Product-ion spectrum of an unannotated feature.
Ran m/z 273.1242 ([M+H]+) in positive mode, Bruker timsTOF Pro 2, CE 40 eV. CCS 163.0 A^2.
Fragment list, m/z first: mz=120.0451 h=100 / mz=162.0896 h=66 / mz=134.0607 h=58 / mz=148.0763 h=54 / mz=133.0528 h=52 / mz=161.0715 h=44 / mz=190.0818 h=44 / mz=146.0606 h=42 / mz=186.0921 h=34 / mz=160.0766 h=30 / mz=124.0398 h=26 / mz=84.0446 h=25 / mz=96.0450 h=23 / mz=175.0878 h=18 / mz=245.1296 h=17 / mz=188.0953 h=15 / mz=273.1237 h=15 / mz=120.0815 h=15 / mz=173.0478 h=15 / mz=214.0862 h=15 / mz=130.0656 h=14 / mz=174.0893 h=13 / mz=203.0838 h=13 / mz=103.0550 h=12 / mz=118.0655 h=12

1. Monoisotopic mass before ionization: 272.1161
2. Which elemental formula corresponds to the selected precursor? C15H17N2O3+
3. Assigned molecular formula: C15H16N2O3
4. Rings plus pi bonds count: 9
5. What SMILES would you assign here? Cc1nc(C)c(C(=O)N2CC(C)Oc3ccccc32)o1
6. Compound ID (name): 4-(2,4-dimethyl-1,3-oxazole-5-carbonyl)-2-methyl-3,4-dihydro-2H-1,4-benzoxazine
